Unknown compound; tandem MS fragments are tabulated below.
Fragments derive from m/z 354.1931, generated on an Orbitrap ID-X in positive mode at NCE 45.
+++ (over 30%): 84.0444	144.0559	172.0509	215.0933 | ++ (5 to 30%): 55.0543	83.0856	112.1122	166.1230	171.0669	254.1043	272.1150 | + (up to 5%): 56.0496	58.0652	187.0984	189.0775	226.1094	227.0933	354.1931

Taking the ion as [M+H]+, the neutral mass is 354.1931 - 1.0073 = 353.1858 Da.
The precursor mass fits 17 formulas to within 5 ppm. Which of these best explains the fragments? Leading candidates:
C10H25FN9O2P +1.5 ppm, 65%
C19H23N5O2 +1.8 ppm, 100%
C15H28FNO7 +2.4 ppm, 67%
C19H31NOS2 +3.2 ppm, 64%
m/z 144.0559: C8H6N3+ (C19H23N5O2); unassigned (C15H28FNO7).
Formula C19H23N5O2 matches the most product ion signal (+1.8 ppm, 11 rings plus double bonds).
Going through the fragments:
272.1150 C13H14N5O2+, loss of C6H10
215.0933 C11H11N4O+, loss of C8H13NO
172.0509 C9H6N3O+, loss of C10H18N2O
171.0669 C9H7N4+, loss of C10H17NO2
144.0559 C8H6N3+, loss of C11H18N2O2
84.0444 C4H6NO+, loss of C15H18N4O
83.0856 C6H11+, loss of C13H13N5O2
The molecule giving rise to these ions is C1CCCC(N2CCC(NC(=O)c3ccnc(-c4ncc[nH]4)c3)C2=O)C1 (C19H23N5O2).
Isomers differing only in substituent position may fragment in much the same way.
